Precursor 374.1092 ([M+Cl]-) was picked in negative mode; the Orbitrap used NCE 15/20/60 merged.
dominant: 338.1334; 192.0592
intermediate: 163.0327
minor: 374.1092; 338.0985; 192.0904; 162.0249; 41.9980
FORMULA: C19H21N3OS
SMILES: CCC(C(=O)NCCc1ncc(-c2cccs2)[nH]1)c1ccccc1
